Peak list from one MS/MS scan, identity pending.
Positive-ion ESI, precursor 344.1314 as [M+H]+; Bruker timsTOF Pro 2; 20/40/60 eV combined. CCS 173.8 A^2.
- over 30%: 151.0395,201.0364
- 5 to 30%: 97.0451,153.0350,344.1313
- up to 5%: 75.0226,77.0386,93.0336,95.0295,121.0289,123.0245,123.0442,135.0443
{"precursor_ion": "C16H20F2NO5+", "formula": "C16H19F2NO5", "groups": "carboxylic acid; tertiary amine; benzene ring; piperidine", "smiles": "CC1CC(C(=O)O)CN(Cc2cc3c(cc2OC(F)F)OCO3)C1"}
